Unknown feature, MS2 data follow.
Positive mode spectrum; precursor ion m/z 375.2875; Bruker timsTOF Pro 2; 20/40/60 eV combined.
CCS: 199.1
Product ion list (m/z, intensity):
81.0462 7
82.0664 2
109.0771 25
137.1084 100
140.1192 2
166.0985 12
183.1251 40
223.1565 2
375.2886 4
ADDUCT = [M+H]+
FORMULA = C20H34N6O
SMILES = n1cc(C(CC)NC(=O)Nc2cc(C(C)(C)C)nn2C(C)(C)C)cn1CC
NAME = 3-(1,3-di-tert-butyl-1H-pyrazol-5-yl)-1-[1-(1-ethyl-1H-pyrazol-4-yl)propyl]urea
